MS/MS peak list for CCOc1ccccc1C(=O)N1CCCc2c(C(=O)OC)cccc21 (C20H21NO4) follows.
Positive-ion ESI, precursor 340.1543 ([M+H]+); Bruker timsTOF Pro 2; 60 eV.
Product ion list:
77.0397/15.1|91.0554/12.3|93.0345/34.9|93.0709/5.7|103.0553/20.4|121.0290/100.0|121.0656/12.7|131.0502/21.7
Ion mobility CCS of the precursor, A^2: 179.3
